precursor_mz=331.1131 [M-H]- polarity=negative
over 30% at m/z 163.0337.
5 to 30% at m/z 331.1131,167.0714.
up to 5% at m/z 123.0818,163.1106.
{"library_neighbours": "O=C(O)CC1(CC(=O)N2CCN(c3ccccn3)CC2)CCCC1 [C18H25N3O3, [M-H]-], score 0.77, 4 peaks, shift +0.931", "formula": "C17H20N2O3S", "fragments": "167.0714 C9H11O3-, 163.0337 C8H7N2S-, 123.0818 C8H11O-", "groups": "carboxylic acid, amide, benzene ring, thiazole", "smiles": "Cc1ccc2nc(NC(=O)CC3(CC(=O)O)CCCC3)sc2c1", "name": "2-(1-{[(6-methyl-1,3-benzothiazol-2-yl)carbamoyl]methyl}cyclopentyl)acetic acid", "instrument": "Bruker timsTOF Pro 2", "collision_energy": "20 eV", "ccs": "181.8"}
